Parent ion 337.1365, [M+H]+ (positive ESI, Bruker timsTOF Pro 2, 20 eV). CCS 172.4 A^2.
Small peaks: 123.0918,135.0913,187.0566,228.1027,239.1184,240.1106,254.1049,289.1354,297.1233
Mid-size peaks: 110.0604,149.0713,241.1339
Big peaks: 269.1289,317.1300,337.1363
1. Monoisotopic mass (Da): 336.1285
2. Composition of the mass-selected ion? C17H19F2N2O3+
3. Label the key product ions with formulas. 317.1300 C17H18FN2O3+; 269.1289 C16H17N2O2+; 149.0713 C8H9N2O+
4. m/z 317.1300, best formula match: C17H18FN2O3+
5. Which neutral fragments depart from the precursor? FH (hydrogen fluoride) to 317.1300
6. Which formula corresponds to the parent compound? C17H18F2N2O3
7. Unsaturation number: 9
8. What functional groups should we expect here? amide, methoxy, benzene ring, pyridine
9. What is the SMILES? n1cccc(N(C)C(=O)Cc2ccc(OC)c(OC(F)F)c2)c1C
